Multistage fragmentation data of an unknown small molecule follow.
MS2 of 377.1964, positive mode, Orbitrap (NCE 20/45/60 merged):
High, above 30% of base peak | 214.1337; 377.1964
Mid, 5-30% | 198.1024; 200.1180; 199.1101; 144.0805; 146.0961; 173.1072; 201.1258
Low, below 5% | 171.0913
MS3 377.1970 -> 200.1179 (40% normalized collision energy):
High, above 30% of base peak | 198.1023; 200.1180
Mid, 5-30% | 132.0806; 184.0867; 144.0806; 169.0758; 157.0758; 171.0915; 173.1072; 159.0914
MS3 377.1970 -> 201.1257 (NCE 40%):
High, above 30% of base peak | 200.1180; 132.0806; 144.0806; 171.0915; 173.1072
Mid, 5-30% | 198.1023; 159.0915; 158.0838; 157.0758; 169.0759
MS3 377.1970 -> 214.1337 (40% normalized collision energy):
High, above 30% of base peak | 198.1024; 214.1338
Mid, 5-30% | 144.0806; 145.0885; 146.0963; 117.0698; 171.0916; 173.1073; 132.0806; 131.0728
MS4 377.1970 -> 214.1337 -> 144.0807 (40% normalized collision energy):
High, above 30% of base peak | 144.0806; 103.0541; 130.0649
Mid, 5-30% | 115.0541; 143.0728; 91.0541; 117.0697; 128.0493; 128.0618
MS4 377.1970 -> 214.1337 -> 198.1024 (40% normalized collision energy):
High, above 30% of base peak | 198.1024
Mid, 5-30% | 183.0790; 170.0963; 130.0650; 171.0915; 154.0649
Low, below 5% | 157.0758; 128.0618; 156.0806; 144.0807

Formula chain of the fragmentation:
C22H25N4O2+ -(C10H11NO2)-> C12H14N3+
C22H25N4O2+ -(C10H10NO2)-> C12H15N3+
C22H25N4O2+ -(C9H9NO2)-> C13H16N3+ -(CH4)-> C12H12N3+
1. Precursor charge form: [M+H]+
2. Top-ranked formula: C22H24N4O2
3. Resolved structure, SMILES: CC(=O)c1cccc(NC(=O)Cn2cc(-c3ccc(C)cc3)c(N(C)C)n2)c1
